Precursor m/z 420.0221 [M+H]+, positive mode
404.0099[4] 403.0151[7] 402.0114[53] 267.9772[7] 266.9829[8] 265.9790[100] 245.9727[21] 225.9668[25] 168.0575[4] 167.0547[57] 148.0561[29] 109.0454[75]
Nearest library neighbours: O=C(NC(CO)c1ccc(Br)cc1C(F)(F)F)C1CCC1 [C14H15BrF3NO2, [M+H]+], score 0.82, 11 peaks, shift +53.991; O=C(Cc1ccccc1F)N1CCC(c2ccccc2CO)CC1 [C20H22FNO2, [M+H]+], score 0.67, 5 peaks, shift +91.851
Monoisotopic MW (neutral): 419.0144
Neutral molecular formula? C17H14BrF4NO2
Main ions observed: 402.0114 C17H13BrF4NO+, 265.9790 C9H8BrF3N+, 245.9727 C9H7BrF2N+, 148.0561 C9H7FN+
What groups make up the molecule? amide; alcohol; benzene ring; trifluoromethyl; aryl fluoride; aryl bromide
Tentative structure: O=C(Cc1ccc(F)cc1)NC(CO)c1ccc(Br)cc1C(F)(F)F
MS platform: Bruker timsTOF Pro 2
Energy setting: stepped 20/40/60 eV
Collision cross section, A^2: 183.9
